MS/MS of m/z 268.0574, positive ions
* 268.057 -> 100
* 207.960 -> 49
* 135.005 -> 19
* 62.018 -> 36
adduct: [M+Na]+
neutral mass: 245.0688
formula: C13H11NO4
precursor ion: C13H11NNaO4+
smiles: c1ccc(C)c(NC(=O)c2ccco2)c1C(=O)O
instrument: Orbitrap ID-X
collision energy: 20% (normalized)
